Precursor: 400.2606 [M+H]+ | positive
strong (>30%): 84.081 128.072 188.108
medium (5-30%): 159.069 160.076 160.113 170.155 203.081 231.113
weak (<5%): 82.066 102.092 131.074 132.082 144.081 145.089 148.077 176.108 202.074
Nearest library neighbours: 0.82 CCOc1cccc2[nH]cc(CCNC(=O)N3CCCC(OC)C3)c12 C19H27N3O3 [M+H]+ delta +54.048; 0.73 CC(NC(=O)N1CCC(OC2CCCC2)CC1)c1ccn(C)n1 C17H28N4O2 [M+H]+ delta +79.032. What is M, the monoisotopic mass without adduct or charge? 399.2522. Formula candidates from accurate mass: C15H35ClFN7O2 (+2.1 ppm), C23H33N3O3 (+2.8 ppm), C23H36ClF2N (+7.2 ppm); 44 CHNOPSFCl formulas within 10 ppm. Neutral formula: C23H33N3O3. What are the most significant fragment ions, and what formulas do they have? 231.113 C13H15N2O2+; 188.108 C12H14NO+; 170.155 C10H20NO+; 160.113 C11H14N+; 160.076 C10H10NO+; 159.069 C10H9NO+; 128.072 C6H10NO2+; 84.081 C5H10N+. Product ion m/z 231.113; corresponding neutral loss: C10H19NO. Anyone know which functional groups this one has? urea; benzene ring; indole; piperidine. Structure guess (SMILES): CCOc1cccc2[nH]cc(CCNC(=O)N3CCC(OC4CCCC4)CC3)c12. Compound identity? 4-(cyclopentyloxy)-N-[2-(4-ethoxy-1H-indol-3-yl)ethyl]piperidine-1-carboxamide. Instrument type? Bruker timsTOF Pro 2. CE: 40 eV. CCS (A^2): 198.0.
